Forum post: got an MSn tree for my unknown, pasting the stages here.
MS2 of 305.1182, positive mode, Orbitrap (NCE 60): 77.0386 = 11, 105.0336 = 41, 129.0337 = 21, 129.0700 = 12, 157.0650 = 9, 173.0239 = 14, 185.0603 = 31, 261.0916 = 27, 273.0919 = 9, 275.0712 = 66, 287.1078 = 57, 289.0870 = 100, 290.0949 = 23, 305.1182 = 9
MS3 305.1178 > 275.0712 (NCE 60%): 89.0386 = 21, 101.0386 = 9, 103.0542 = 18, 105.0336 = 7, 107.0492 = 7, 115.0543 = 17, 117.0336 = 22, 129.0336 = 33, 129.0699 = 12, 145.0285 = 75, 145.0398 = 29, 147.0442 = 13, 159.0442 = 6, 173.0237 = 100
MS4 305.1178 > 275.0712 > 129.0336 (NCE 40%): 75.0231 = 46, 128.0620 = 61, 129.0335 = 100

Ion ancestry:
C20H17O3+ -(C2H6)-> C18H11O3+
- Which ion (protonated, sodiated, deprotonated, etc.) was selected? [M+H]+
- Suggest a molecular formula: C20H16O3
- What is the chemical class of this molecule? Phenylpropanoids and polyketides > Flavonoids > Pyranoflavonoids
- Molecular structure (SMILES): CC1(C)C=Cc2c(ccc3c(=O)cc(-c4ccccc4)oc23)O1
- Exam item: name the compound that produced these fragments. 8,8-Dimethyl-2-phenyl-4H,8H-benzo(1,2-b:3,4-b')dipyran-4-one
